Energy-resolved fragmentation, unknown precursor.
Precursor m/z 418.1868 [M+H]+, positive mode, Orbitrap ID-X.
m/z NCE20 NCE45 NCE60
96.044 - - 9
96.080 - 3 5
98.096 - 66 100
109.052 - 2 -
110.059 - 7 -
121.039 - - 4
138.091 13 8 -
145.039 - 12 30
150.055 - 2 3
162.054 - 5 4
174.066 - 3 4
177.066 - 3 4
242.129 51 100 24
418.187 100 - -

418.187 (C23H24N5O3+) dominates at low energy and 98.096 (C6H12N+) at high energy.
fragments: 242.129 C14H16N3O+, 145.039 C8H5N2O+, 98.096 C6H12N+
formula: C23H23N5O3
smiles: COc1ccc2c(=O)n(CC3CCN(c4cc(=O)n5ccccc5n4)CC3)cnc2c1
